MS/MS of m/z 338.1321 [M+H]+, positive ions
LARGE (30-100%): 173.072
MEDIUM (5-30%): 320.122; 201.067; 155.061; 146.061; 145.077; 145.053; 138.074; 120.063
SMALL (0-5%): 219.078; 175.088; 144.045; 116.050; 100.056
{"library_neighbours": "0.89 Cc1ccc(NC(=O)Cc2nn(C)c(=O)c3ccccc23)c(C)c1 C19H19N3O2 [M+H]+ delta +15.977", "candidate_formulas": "C16H17F2N3O3 (+3.0 ppm), C13H22Cl2FN5 (+3.5 ppm), C11H18ClF2N7O (+5.6 ppm), C22H15N3O (+9.8 ppm); 58 CHNOPSFCl formulas within 10 ppm", "formula": "C16H17F2N3O3", "precursor_ion": "C16H18F2N3O3+", "fragments": "146.061 C6H9FNO2+, 145.053 C6H8FNO2+, 120.063 C5H8F2N+", "groups": "amide, alcohol, benzene ring, pyrrolidine", "smiles": "Cn1nc(CC(=O)N2CC(F)(F)CC2CO)c2ccccc2c1=O", "name": "4-{2-[4,4-difluoro-2-(hydroxymethyl)pyrrolidin-1-yl]-2-oxoethyl}-2-methyl-1,2-dihydrophthalazin-1-one", "instrument": "Bruker timsTOF Pro 2", "collision_energy": "40 eV", "ccs": "175.2"}
